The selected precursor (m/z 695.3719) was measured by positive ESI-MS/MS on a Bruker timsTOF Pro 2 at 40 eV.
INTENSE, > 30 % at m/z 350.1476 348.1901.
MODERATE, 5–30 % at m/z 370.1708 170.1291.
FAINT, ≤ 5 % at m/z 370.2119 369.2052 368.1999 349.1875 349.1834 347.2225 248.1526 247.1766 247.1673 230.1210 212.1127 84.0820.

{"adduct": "[2M+H]+", "formula": "C16H24F3N3O2", "smiles": "O=C(C1CCCCC1C(F)(F)F)N1CCC(N2CCNC2=O)CC1"}
